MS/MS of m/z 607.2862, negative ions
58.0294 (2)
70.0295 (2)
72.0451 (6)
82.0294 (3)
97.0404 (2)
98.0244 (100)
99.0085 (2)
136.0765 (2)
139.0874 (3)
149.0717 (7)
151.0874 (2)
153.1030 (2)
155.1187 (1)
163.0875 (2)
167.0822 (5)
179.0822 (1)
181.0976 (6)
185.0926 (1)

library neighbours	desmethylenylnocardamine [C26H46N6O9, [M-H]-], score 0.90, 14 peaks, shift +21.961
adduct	[M+Cl]-
candidate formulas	C25H44N6O9 (-0.3 ppm), C26H54ClN2O5PS (-2.0 ppm), C34H44N4O2S (-3.0 ppm); 137 CHNOPSFCl formulas within 5 ppm
formula	C25H44N6O9
class	Phenylpropanoids and polyketides / Macrolactams
np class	Amino acids and Peptides / Oligopeptides
groups	lactam
smiles	O=C1CCC(=O)N(O)CCCCCNC(=O)CCC(=O)N(O)CCCCNC(=O)CCC(=O)N(O)CCCCN1
name	Desferrioxamine X1
instrument	Orbitrap ID-X
collision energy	NCE 60%
